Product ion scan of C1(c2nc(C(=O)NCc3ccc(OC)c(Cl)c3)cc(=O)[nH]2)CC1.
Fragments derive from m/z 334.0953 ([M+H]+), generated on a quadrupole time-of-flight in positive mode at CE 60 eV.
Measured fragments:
MZ;abundance;Ion
77.0385;100;C6H5+
91.0544;4;C7H7+
105.0339;52;C7H5O+
112.0077;5;C6H5Cl+
140.0034;2;
155.0262;71;C8H8ClO+
Collision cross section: 188.2
